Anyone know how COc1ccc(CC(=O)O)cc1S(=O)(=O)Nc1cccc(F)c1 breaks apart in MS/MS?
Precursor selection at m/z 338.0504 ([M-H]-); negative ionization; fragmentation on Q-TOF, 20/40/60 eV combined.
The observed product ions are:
High [>30%]: 105.0336 [C7H5O-] 263.0410 279.0363 294.0607 [C14H13FNO3S-]
Mid [5-30%]: 109.0330 110.0402 [C6H5FN-] 119.0512 121.0291 [C7H5O2-] 168.9969 [C7H5O3S-]
Low [<5%]: 210.0947 295.0572
Ion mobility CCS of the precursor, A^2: 176.1
